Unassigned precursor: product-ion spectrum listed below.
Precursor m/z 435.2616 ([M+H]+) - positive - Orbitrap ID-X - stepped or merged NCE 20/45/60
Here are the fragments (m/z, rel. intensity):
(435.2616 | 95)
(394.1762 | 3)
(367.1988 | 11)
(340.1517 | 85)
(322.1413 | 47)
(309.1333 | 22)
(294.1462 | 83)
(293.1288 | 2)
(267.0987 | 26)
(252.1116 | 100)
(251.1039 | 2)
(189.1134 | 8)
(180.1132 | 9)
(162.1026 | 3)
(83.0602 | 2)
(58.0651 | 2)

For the [M+H]+ case the neutral comes to 435.2616 - 1.0073 = 434.2543 Da.
Neutral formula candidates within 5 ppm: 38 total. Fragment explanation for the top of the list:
C23H30N8O +0.2 ppm, 78%
C25H33F3N2O -0.4 ppm, 73%
C20H39N2O6P -0.6 ppm, 68%
C19H35FN4O6 +0.6 ppm, 70%
The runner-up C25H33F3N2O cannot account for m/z 189.1134, which C23H30N8O explains as C10H13N4+.
C23H30N8O explains the most fragment signal, so it is taken as the formula (+0.2 ppm, 13 rings plus double bonds).
Interpretation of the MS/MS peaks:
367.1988 C18H23N8O+, loss of C5H8
322.1413 C16H16N7O+, loss of C7H15N
309.1333 C15H15N7O+, loss of C8H16N
294.1462 C15H16N7+, loss of C8H15NO
189.1134 C10H13N4+, loss of C13H18N4O
The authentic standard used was Ribociclib, C23H30N8O, SMILES CN(C)C(=O)c1cc2cnc(Nc3ccc(N4CCNCC4)cn3)nc2n1C1CCCC1.
